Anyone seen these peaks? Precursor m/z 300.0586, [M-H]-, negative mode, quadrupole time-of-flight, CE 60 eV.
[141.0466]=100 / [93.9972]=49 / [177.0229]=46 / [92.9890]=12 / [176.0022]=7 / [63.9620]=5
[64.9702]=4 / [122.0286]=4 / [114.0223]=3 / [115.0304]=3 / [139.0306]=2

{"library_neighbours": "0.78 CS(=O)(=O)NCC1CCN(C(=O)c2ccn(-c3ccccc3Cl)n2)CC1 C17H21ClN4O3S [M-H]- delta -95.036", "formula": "C12H16ClN3O2S", "fragments": "177.0229 C9H6ClN2-, 141.0466 C9H5N2-, 93.9972 CH4NO2S-, 92.9890 CH3NO2S-, 63.9620 O2S-", "smiles": "CCS(=O)(=O)N(C)C(C)c1nc2cc(Cl)ccc2[nH]1"}
